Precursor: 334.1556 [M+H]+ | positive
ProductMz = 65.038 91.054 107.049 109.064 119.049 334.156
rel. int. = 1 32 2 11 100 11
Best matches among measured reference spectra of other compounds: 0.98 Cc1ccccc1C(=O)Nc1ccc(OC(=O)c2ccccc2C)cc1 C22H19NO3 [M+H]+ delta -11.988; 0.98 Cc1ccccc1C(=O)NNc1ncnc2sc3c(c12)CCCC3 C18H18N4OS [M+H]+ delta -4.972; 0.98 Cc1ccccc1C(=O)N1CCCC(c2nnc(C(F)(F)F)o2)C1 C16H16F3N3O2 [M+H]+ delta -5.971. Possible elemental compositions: C13H19N9S (-0.3 ppm), C17H20FN3O3 (-1.6 ppm), C20H19N3O2 (+1.8 ppm), C11H26Cl2FN5O (-4.6 ppm); 25 CHNOPSFCl formulas within 5 ppm. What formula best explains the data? C20H19N3O2. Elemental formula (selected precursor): C20H20N3O2+. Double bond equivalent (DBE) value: 13. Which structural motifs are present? amide, benzene ring. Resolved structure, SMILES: Cc1ccccc1C(=O)Nc1ccccc1Cc1nc(C2CC2)no1. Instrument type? Orbitrap ID-X. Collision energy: NCE 15/20/60 merged.
